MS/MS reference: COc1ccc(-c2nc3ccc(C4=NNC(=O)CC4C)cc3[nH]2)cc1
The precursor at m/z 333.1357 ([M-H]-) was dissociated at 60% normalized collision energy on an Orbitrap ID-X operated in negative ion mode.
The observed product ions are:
#M/Z;rel. int.;label
205.064;19;C13H7N3-
208.063;8;C13H8N2O-
222.067;20;
223.074;8;
233.059;76;
248.070;10;
260.082;5;C16H10N3O-
275.104;17;C17H13N3O-
290.116;22;
302.080;49;C17H10N4O2-
303.088;8;C17H11N4O2-
318.111;100;C18H14N4O2-
